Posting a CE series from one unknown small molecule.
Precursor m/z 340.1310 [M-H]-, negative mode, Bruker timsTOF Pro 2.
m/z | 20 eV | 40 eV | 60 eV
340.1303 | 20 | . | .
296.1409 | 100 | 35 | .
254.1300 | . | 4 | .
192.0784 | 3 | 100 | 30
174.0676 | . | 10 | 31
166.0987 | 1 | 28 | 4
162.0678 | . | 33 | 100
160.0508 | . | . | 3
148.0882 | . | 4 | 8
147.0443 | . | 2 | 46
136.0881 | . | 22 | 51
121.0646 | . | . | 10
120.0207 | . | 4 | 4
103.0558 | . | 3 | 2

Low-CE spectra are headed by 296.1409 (C17H18N3O2-); high-CE spectra are headed by 162.0678 (C8H8N3O-).
Annotate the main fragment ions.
296.1409 C17H18N3O2-, 192.0784 C9H10N3O2-, 174.0676 C9H8N3O-, 166.0987 C8H12N3O-, 162.0678 C8H8N3O-, 147.0443 C9H7O2-, 136.0881 C7H10N3-
Candidate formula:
C18H19N3O4
Compound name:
N-[5-(oxan-4-yl)-1H-pyrazol-3-yl]-1-oxo-3,4-dihydro-1H-2-benzopyran-3-carboxamide
Can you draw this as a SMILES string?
O=C1OC(C(=O)Nc2cc(C3CCOCC3)[nH]n2)Cc2ccccc21
